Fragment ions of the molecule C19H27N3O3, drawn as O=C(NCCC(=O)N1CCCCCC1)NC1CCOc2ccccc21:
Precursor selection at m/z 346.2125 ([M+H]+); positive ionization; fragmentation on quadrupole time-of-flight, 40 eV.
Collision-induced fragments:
* 100.1123/24% [C6H14N+]
* 103.0545/2% [C8H7+]
* 105.0701/43% [C8H9+]
* 115.0530/2% [C9H7+]
* 126.0919/9% [C7H12NO+]
* 133.0651/100% [C9H9O+]
* 142.1232/2% [C8H16NO+]
* 154.1231/97% [C9H16NO+]
* 171.1495/26% [C9H19N2O+]
* 197.1289/65% [C10H17N2O2+]
